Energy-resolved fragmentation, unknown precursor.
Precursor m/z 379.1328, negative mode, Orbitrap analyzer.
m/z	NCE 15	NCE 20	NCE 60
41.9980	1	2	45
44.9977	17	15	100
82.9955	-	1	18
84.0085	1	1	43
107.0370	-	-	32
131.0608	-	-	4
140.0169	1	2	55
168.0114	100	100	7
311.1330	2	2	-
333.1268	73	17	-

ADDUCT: [M+HCOO]-
FRAGMENTS: 333.1268 C17H21N2O3S-; 140.0169 C6H6NOS-; 107.0370 C6H5NO-; 84.0085 C3H2NO2-; 82.9955 C4H3S-; 41.9980 CNO-
FORMULA: C17H22N2O3S
SMILES: CCCCOc1ccc(NC(=O)NCC(O)c2cccs2)cc1
